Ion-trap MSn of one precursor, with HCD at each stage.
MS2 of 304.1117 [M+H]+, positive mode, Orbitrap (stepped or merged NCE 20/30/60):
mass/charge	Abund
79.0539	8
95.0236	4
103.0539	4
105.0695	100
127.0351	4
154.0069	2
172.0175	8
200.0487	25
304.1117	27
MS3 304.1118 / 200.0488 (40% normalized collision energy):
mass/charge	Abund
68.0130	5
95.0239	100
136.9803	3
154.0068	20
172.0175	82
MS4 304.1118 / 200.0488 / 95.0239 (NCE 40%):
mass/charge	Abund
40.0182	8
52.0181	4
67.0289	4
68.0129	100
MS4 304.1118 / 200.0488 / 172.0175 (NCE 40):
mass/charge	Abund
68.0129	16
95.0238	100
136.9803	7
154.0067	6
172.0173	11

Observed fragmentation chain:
C15H18N3O2S+, minus C8H8 gives C7H10N3O2S+, minus C2H4 gives C5H6N3O2S+
1. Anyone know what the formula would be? C15H17N3O2S
2. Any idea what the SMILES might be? CCOC(=O)c1cnc(SCc2ccc(C)cc2)nc1N
